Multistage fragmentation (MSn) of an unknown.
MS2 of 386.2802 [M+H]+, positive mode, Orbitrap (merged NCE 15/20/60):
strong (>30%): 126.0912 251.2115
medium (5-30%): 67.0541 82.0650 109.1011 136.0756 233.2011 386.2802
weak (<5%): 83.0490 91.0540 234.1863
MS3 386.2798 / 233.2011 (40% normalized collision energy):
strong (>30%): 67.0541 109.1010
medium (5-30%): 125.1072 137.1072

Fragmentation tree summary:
C23H36N3O2+, minus C8H11NO2 gives C15H25N2+
{"formula": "C23H35N3O2", "smiles": "Cc1[nH]c(C(=O)N2CCC(CC(=O)NCCC3=CCCCC3)CC2)c(C)c1C", "name": "N-[2-(CYCLOHEX-1-EN-1-YL)ETHYL]-2-[1-(3,4,5-TRIMETHYL-1H-PYRROLE-2-CARBONYL)PIPERIDIN-4-YL]ACETAMIDE"}
